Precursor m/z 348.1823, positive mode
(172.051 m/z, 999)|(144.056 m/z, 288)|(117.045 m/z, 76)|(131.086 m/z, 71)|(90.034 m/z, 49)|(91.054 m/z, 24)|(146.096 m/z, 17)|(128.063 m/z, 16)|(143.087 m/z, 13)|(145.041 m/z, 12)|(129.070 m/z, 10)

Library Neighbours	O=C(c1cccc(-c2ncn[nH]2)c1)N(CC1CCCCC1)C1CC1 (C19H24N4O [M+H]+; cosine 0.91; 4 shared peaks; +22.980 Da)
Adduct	[M+H]+
Neutral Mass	347.1746
Formula	C20H21N5O
Precursor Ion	C20H22N5O+
Fragments	172.051 C9H6N3O+; 144.056 C8H6N3+; 131.086 C10H11+; 90.034 C6H4N+
Smiles	NCC1CN(C(=O)c2cccc(-n3cncn3)c2)CC1c1ccccc1
Instrument	Bruker timsTOF Pro 2
Collision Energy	40 eV
Ccs	194.2
